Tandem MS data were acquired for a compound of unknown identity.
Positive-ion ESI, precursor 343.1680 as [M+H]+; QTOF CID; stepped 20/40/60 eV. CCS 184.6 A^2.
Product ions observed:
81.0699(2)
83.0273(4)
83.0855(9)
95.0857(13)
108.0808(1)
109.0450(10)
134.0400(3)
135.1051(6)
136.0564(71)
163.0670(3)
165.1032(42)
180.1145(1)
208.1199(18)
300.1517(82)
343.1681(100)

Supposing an [M+H]+ ion, M works out to 343.1680 - 1.0073 = 342.1607 Da.
56 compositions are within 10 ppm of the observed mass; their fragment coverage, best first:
C17H19FN6O +0.8 ppm, 99%
C14H20F2N6O2 -2.5 ppm, 99%
C15H24FN4O2P -4.0 ppm, 99%
The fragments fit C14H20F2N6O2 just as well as C17H19FN6O, but the true formula is C17H19FN6O (+0.8 ppm, RDBE 11).
Interpretation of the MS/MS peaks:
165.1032 C9H13N2O+, loss of C8H7FN4
109.0450 C7H6F+, loss of C10H14N6O; fluorobenzyl
83.0855 C6H11+, loss of C11H9FN6O
Substructures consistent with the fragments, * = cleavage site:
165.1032 *Cc1noc(C2CCCCC2)n1
109.0450 *c1ccc(F)c(C)c1
83.0855 *C1CCCCC1
Structure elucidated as c1(F)ccc(-c2nnn(Cc3noc(C4CCCCC4)n3)n2)cc1C; its formula is C17H19FN6O.
